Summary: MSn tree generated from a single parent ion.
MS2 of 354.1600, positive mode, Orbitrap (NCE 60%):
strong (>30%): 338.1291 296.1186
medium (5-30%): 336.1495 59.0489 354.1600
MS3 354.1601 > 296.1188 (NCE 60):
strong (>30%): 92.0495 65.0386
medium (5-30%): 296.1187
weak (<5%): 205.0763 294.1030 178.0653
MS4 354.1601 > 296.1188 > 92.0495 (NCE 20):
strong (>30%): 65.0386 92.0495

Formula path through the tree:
C23H20N3O+ -(C3H6O)-> C20H14N3+
{"adduct": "[M+H]+", "formula": "C23H19N3O", "smiles": "CC(C)(O)c1ccc2c(c1)ncn2-c1cccc(-c2ccccc2C#N)c1"}
